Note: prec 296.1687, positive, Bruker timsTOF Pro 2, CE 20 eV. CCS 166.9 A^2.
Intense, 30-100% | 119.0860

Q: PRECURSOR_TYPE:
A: [M+H]+
Q: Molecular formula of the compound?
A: C16H25NO2S
Q: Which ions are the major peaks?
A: 119.0860 C9H11+
Q: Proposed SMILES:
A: Cc1ccc(C)c(CS(=O)C(C)C(=O)NC(C)(C)C)c1
Q: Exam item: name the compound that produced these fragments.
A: N-tert-butyl-2-[(2,5-dimethylphenyl)methanesulfinyl]propanamide
